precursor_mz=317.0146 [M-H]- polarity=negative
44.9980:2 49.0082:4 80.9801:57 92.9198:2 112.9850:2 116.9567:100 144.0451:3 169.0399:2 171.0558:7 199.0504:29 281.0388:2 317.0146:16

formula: C15H11ClN2O2S
fragments: 199.0504 C11H7N2O2-, 116.9567 C4H2ClS-, 80.9801 C4HS-
smiles: O=C(NCc1cncc(-c2ccoc2)c1)c1ccc(Cl)s1
instrument: Orbitrap ID-X, MSn scans merged into one pseudo-MS2
collision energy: merged NCE 20/30/40/60
